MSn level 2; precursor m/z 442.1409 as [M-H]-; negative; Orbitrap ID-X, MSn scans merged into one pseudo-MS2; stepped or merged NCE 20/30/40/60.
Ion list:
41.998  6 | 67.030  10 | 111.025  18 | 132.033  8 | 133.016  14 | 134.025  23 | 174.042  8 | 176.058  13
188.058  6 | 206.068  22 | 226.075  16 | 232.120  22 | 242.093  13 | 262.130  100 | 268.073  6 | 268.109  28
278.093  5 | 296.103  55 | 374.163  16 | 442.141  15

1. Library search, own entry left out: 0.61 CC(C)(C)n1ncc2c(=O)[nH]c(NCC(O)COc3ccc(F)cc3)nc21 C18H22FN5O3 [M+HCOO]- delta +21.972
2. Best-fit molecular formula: C25H21N3O5
3. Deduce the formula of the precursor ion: C25H20N3O5-
4. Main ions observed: 296.103 C16H14N3O3-; 268.109 C15H14N3O2-; 242.093 C13H12N3O2-; 226.075 C13H10N2O2-; 134.025 C7H4NO2-
5. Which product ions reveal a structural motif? 41.998 = cyanate
6. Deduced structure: CC1Oc2ccc(NC(=O)c3cccc(NC(=O)C4Cc5ccccc5O4)c3)cc2NC1=O
